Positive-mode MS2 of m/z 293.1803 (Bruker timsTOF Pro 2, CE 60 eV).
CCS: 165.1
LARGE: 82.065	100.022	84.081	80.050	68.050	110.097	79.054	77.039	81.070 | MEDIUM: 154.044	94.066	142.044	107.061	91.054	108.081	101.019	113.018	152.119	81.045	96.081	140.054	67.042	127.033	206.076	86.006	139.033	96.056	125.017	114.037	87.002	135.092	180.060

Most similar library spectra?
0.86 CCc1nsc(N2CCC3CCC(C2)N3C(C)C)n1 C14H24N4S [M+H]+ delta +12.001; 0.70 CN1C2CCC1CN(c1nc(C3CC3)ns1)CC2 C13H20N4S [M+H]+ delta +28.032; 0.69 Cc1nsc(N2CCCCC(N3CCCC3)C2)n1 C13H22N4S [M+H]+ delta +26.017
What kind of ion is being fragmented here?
[M+H]+
Neutral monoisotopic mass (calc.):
292.1722
Formulas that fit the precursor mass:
C15H24N4S (+2.9 ppm), C14H28O4S (+7.5 ppm), C17H25ClN2 (+8.2 ppm), C12H28N4S2 (-8.6 ppm); 13 CHNOPSFCl formulas within 10 ppm
Best-fit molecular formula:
C15H24N4S
Give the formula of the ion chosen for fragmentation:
C15H25N4S+
2D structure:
CC(C)N1C2CCC1CN(c1nc(C3CC3)ns1)CC2
